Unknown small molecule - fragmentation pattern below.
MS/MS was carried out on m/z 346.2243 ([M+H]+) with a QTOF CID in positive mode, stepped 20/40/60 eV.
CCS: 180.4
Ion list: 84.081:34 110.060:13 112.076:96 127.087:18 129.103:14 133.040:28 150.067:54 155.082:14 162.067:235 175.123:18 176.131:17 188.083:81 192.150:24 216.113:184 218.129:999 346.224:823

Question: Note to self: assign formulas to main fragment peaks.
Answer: 218.129 C12H16N3O+; 216.113 C12H14N3O+; 188.083 C10H10N3O+; 162.067 C8H8N3O+; 112.076 C6H10NO+
Question: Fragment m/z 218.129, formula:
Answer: C12H16N3O+
Question: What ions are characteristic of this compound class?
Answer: 84.081 = tetrahydropyridinium (piperidine type)
Question: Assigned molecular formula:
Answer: C18H27N5O2
Question: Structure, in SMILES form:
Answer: NC(=O)C1CCN(C(=O)NCc2ccnc(N3CCCCC3)c2)CC1
